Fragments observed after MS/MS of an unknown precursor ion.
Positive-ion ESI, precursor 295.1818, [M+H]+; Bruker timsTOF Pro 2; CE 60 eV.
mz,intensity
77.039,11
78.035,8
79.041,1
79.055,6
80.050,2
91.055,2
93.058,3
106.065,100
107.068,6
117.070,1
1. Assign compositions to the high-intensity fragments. 106.065 C7H8N+; 78.035 C5H4N+; 77.039 C6H5+
2. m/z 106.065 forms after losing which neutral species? C12H15NO
3. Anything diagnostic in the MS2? 91.055 = benzyl/tropylium, 77.039 = phenyl
4. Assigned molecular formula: C19H22N2O
5. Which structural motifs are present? amide, benzene ring, pyridine, pyrrolidine
6. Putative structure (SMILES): O=C(CCc1ccncc1)N1CCC(Cc2ccccc2)C1
